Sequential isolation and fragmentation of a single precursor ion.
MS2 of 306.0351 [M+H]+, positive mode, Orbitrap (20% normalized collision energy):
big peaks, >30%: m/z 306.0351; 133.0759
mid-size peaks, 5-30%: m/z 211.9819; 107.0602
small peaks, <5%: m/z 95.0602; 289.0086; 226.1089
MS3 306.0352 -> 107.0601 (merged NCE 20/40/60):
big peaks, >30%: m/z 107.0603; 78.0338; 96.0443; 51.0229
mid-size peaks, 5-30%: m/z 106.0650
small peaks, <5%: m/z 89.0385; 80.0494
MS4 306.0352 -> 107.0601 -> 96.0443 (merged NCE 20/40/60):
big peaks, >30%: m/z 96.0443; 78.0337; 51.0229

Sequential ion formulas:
C12H13BrN5+ -(C6H6BrN3)-> C6H7N2+
formula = C12H12BrN5
smiles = Brc1cnc(NC2CN(c3ccccn3)C2)nc1
